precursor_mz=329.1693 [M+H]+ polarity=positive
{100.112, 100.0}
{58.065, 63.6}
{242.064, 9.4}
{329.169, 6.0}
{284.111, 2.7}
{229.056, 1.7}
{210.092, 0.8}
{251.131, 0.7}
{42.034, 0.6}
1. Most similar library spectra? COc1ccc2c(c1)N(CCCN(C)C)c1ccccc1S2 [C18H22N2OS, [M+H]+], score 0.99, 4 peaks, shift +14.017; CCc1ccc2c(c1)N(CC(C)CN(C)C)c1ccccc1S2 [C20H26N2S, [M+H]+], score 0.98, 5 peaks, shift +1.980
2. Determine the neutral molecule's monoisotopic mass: 328.1609
3. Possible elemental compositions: C9H25N6O5P (-1.2 ppm), C17H29O2PS (-1.7 ppm), C9H25FN8S2 (-2.3 ppm), C13H23F3N2O4 (+3.1 ppm), C19H24N2OS (+3.3 ppm); 20 CHNOPSFCl formulas within 5 ppm
4. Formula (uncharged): C19H24N2OS
5. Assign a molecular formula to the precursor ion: C19H25N2OS+
6. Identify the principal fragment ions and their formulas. 242.064 C14H12NOS+, 100.112 C6H14N+, 58.065 C3H8N+
7. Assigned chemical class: Benzothiazines / Phenothiazines
8. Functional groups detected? methoxy, tertiary amine, aniline nitrogen, benzene ring
9. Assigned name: Levomepromazine
10. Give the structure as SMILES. COc1ccc2c(c1)N(CC(C)CN(C)C)c1ccccc1S2
11. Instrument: Orbitrap ID-X
12. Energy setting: NCE 30
